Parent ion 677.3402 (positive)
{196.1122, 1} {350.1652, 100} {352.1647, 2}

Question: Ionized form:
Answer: [2M+Na]+
Question: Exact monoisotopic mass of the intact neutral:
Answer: 327.1758
Question: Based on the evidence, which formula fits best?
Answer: C16H23F2N3O2
Question: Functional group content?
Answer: amide, tertiary amine, benzene ring, aryl fluoride
Question: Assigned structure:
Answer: CC(Cc1c(F)cccc1F)NC(=O)CN(CC(N)=O)C(C)C
Question: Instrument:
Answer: Bruker timsTOF Pro 2
Question: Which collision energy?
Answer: 60 eV
Question: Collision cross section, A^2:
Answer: 247.3
